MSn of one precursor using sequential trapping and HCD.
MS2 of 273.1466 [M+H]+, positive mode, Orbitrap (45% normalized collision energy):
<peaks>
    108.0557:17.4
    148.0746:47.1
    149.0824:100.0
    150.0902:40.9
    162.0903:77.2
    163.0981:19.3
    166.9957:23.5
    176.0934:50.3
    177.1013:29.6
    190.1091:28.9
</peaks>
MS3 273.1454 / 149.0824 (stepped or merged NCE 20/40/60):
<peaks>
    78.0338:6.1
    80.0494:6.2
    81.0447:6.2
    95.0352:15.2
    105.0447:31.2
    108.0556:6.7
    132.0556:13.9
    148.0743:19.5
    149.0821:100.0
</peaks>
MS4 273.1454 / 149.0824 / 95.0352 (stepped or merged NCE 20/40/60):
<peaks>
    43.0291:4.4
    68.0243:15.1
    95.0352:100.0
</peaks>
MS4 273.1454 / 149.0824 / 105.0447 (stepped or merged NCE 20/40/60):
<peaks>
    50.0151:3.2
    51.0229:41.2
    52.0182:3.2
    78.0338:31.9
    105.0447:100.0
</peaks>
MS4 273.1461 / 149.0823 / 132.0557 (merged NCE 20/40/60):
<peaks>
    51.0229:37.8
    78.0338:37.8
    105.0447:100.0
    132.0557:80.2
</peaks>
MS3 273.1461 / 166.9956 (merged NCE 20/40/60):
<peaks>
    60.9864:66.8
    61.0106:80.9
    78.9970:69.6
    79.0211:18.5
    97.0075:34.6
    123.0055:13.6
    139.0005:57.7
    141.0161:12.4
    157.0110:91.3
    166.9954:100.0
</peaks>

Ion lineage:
C13H17N6O+, minus C6H8N2O gives C7H9N4+, minus C4H6 gives C3H3N4+
C13H17N6O+, minus C6H8N2O gives C7H9N4+, minus CH4N2 gives C6H5N2+
C13H17N6O+, minus C6H8N2O gives C7H9N4+, minus H3N gives C7H6N3+
Q: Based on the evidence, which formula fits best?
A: C13H16N6O
Q: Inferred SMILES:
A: Cc1cc(CN(C)c2c(C)c(C)nc3ncnn23)no1
